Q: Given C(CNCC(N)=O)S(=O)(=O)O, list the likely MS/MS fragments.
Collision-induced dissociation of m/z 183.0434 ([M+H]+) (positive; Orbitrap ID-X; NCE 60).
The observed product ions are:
138.0220 -- 8
120.0113 -- 12
115.9812 -- 7
62.9898 -- 11
62.0183 -- 6
56.0494 -- 100
46.9949 -- 7
